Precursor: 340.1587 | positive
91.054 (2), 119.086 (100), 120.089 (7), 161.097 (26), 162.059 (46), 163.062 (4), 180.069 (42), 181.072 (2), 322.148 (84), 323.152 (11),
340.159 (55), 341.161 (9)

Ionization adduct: [M+H]+
What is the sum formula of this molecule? C17H25NO4S
Name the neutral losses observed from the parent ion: H2O (water) to 322.148
What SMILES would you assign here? O=C(CC(C)(C)c1ccccc1)NCC1(O)CCS(=O)(=O)CC1
MS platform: Bruker timsTOF Pro 2
CE: 20 eV
Collision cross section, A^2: 178.9
